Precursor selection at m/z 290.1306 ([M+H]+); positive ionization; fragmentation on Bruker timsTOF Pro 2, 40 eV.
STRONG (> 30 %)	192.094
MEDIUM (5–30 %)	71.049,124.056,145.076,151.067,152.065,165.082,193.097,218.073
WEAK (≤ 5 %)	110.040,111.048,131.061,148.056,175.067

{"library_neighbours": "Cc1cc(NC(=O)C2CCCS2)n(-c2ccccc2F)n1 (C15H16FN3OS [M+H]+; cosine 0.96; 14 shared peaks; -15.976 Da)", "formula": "C15H16FN3O2", "fragments": "218.073 C11H9FN3O+; 192.094 C10H11FN3+; 175.067 C10H8FN2+; 71.049 C4H7O+", "smiles": "Cc1cc(NC(=O)C2CCCO2)n(-c2ccccc2F)n1"}
